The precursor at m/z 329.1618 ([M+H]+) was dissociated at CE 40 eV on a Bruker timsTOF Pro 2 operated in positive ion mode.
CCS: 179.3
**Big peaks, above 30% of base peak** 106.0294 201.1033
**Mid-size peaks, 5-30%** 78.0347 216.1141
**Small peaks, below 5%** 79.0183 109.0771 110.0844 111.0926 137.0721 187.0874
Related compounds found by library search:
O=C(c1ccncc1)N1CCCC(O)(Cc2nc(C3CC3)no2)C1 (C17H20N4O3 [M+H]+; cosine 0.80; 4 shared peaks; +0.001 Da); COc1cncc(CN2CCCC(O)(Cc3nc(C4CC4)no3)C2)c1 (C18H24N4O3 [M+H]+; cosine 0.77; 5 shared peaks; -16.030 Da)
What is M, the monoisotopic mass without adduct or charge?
328.1535
What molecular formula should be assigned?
C17H20N4O3
Structure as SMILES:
N#Cc1ccc(CN2CCCC(O)(Cc3nc(C4CC4)no3)C2)o1
